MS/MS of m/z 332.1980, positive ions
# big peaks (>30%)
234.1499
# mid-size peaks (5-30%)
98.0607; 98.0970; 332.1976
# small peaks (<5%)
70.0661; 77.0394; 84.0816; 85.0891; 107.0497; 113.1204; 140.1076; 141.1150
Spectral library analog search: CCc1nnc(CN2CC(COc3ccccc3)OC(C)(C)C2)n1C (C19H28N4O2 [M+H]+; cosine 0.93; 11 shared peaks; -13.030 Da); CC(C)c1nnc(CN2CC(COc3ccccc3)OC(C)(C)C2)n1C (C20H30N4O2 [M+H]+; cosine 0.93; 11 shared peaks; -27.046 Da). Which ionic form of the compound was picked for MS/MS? [M+H]+. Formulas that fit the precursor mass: C10H27ClFN7O2 (+2.5 ppm), C18H25N3O3 (+3.4 ppm), C15H27ClFN5 (-9.6 ppm); 24 CHNOPSFCl formulas within 10 ppm. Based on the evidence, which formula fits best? C18H25N3O3. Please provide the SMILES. CCc1nnc(CN2CC(COc3ccccc3)OC(C)(C)C2)o1. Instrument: Bruker timsTOF Pro 2. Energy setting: 20/40/60 eV combined. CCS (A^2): 181.9.
